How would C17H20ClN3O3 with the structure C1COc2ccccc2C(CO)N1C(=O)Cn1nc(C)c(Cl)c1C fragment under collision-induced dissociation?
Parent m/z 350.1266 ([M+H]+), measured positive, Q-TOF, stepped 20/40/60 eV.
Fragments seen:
<5%: 80.050 [C5H6N+], 81.058 [C5H7N+], 91.055 [C7H7+], 102.011, 190.087 [C11H12NO2+] | 5-30%: 116.027, 162.092 [C10H12NO+], 214.075 [C9H13ClN3O+] | >30%: 143.038 [C6H8ClN2+], 332.117 [C17H19ClN3O2+], 350.127 [C17H21ClN3O3+]
Collision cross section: 182.3
